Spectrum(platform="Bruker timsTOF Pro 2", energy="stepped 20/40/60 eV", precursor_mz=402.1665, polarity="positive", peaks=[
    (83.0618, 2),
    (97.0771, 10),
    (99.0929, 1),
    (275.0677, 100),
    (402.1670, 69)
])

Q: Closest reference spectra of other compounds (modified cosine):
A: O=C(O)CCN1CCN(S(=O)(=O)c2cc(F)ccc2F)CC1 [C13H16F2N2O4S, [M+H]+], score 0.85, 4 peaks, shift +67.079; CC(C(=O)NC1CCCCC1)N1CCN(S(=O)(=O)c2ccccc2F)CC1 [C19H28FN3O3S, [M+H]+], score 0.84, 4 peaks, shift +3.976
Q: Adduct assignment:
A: [M+H]+
Q: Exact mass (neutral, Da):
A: 401.1585
Q: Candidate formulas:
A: C13H23N9O4S (-0.4 ppm), C18H25F2N3O3S (+1.9 ppm), C18H28NO7P (-2.8 ppm); 109 CHNOPSFCl formulas within 10 ppm
Q: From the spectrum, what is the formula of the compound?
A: C18H25F2N3O3S
Q: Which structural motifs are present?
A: amide; tertiary amine; sulfonamide; benzene ring; piperazine; aryl fluoride
Q: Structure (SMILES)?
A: O=C(CN1CCN(S(=O)(=O)c2cc(F)ccc2F)CC1)NC1CCCCC1
Q: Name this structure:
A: N-cyclohexyl-2-[4-(2,5-difluorobenzenesulfonyl)piperazin-1-yl]acetamide
